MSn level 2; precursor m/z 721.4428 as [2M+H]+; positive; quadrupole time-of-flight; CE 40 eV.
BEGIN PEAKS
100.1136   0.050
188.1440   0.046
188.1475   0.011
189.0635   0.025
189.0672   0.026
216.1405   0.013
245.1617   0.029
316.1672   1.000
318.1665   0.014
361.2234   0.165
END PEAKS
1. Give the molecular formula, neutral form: C19H28N4O3
2. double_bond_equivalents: 8
3. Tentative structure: CCNC(=O)NC(=O)CNC(C(=O)N1CCC(C)CC1)c1ccccc1
